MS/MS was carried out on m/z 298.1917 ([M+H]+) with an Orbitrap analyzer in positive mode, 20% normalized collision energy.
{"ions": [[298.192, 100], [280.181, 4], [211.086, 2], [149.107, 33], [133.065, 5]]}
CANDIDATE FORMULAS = C10H25ClFN7 (+0.1 ppm), C18H23N3O (+1.0 ppm), C8H21F2N9O (+2.4 ppm), C15H24FN3O2 (-2.8 ppm), C16H28NO2P (-4.5 ppm); 6 CHNOPSFCl formulas within 5 ppm
FORMULA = C18H23N3O
FRAGMENTS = 280.181 C18H22N3+, 149.107 C9H13N2+, 133.065 C9H9O+
NEUTRAL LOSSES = H2O (water) to 280.181
RDBE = 9
SMILES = C1CCn2cc(C)nc2C1CNC(=O)c1cc(C)ccc1C
